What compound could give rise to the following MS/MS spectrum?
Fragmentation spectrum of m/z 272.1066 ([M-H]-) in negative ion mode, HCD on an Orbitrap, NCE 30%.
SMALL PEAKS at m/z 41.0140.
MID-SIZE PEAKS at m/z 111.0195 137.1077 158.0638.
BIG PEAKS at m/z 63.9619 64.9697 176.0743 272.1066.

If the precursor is [M-H]-, then M = 272.1066 + 1.0073 = 273.1139 Da.
The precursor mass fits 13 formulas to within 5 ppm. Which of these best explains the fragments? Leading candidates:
C12H12FN7 +0.2 ppm, 1%
C8H17F2N3O5 +0.9 ppm, 1%
C9H21F2N3S2 -2.3 ppm, 1%
C11H19N3O3S -3.1 ppm, 100%
C9H13F2N7O -4.0 ppm, 40%
C9H13F2N7O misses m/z 64.9697; C11H19N3O3S gets it as HO2S-.
C11H19N3O3S was retained as the molecular formula: -3.1 ppm, RDBE 4, best fragment agreement.
Fragment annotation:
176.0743 C7H14NO2S-, loss of C4H4N2O
158.0638 C7H12NOS-, loss of C4H6N2O2
64.9697 HO2S-, loss of C11H17N3O
63.9619 O2S-, loss of C11H18N3O
Pieces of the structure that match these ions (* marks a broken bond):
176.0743 *S(=O)(=O)NC1CCCC1(C)C
Output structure Cc1onc(N)c1S(=O)(=O)NC1CCCC1(C)C, formula C11H19N3O3S.
